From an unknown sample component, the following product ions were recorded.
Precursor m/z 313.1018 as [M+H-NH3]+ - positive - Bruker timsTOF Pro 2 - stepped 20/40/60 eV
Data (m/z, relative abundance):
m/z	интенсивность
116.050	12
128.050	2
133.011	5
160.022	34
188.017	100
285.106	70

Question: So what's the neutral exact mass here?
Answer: 329.1198
Question: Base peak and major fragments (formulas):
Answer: 285.106 C16H17N2OS+, 188.017 C10H6NOS+, 160.022 C9H6NS+, 116.050 C8H6N+
Question: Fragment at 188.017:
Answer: C10H6NOS+
Question: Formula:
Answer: C17H19N3O2S
Question: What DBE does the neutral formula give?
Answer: 10
Question: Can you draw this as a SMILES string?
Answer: C(N)(=O)C1(NC(=O)c2csc(-c3ccccc3)n2)CCCCC1
